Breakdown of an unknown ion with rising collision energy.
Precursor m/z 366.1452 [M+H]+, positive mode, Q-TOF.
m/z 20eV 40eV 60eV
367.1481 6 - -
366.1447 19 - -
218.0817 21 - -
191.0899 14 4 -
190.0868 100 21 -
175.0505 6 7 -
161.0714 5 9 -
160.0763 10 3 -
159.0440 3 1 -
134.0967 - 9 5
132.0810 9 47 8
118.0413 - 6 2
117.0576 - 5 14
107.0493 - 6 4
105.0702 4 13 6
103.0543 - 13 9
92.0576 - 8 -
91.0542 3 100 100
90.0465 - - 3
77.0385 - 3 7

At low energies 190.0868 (C11H12NO2+) dominates the spectrum; 91.0542 (C7H7+) does so at high energies.
Give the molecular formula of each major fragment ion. 190.0868 C11H12NO2+, 160.0763 C10H10NO+, 132.0810 C9H10N+, 117.0576 C8H7N+, 105.0702 C8H9+, 103.0543 C8H7+, 91.0542 C7H7+
What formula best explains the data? C20H19N3O4
Translate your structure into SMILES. COc1cccc(-c2noc(C3OCC(=O)N(C)C3c3ccccc3)n2)c1
